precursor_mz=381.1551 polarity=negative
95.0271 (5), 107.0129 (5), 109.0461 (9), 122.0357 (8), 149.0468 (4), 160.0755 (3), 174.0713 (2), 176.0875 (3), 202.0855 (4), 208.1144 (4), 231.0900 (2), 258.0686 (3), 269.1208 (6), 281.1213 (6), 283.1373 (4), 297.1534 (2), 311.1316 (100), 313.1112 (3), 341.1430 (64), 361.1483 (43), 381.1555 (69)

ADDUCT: [M-H]-
CANDIDATE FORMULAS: C17H28F2O5S (-0.5 ppm), C18H21F3N4O2 (+1.9 ppm), C24H19FN4 (+7.9 ppm); 96 CHNOPSFCl formulas within 10 ppm
FORMULA: C18H21F3N4O2
PRECURSOR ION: C18H20F3N4O2-
FRAGMENTS: 361.1483 C18H19F2N4O2-, 341.1430 C18H18FN4O2-, 311.1316 C17H16FN4O-, 122.0357 C5H4N3O-, 109.0461 C7H6F-
SMILES: c1(CC2(CO)CCN(C(=O)Nc3cnn(C)c3C(F)F)C2)ccc(F)cc1
INSTRUMENT: Bruker timsTOF Pro 2
COLLISION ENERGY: stepped 20/40/60 eV
CCS: 188.8
